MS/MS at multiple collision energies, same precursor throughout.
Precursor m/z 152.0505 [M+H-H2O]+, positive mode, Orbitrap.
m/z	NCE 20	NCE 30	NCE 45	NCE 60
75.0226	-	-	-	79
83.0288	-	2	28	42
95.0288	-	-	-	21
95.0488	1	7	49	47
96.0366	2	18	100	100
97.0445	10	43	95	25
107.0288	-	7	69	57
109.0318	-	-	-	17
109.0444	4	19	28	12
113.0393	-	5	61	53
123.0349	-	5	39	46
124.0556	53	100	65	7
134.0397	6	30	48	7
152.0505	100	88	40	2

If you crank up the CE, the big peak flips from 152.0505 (C8H7FNO+) to 96.0366 (C6H5F+).
What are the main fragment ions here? 134.0397 C8H5FN+; 124.0556 C7H7FN+; 113.0393 C6H6FO+; 109.0444 C7H6F+; 109.0318 C6H4FN+; 107.0288 C7H4F+; 97.0445 C6H6F+; 96.0366 C6H5F+. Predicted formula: C8H8FNO2. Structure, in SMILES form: CNc1ccc(F)cc1C(=O)O. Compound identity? 5-fluoro-2-(methylamino)benzoic acid.
